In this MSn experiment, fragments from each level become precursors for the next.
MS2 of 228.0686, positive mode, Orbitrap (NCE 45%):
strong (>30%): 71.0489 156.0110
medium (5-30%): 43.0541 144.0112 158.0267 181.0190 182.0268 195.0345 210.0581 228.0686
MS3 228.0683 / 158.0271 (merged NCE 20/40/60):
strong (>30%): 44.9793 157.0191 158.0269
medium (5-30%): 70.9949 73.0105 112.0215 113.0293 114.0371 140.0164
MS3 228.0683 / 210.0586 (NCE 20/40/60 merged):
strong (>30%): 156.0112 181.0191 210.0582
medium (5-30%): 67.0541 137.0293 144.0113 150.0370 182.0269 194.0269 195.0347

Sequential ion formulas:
C10H14NO3S+, minus C4H6O gives C6H8NO2S+
C10H14NO3S+, minus H2O gives C10H12NO2S+
adduct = [M+H]+
formula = C10H13NO3S
smiles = Cc1nc(C2CCCOC2)sc1C(=O)O
